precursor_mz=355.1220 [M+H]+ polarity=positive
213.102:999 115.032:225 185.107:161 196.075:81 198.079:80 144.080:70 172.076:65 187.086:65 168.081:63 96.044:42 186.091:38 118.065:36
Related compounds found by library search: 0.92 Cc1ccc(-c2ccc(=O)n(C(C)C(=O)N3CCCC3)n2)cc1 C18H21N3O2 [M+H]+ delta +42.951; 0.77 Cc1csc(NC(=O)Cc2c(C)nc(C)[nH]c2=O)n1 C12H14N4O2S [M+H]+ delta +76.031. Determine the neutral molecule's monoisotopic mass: 354.1150. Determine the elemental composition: C18H18N4O2S. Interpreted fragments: 213.102 C13H13N2O+, 185.107 C12H13N2+, 115.032 C4H7N2S+. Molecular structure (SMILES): Cc1ccc(-c2ccc(=O)n(C(C)C(=O)Nc3ncc(C)s3)n2)cc1. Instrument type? Orbitrap ID-X. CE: NCE 60.
